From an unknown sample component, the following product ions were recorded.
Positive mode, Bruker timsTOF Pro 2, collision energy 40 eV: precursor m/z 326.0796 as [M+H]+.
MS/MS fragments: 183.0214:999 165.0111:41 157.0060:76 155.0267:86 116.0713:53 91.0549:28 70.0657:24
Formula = C15H16ClNO5
Smiles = O=C(O)CN(C(=O)Cc1cc(Cl)c2c(c1)OCCO2)C1CC1
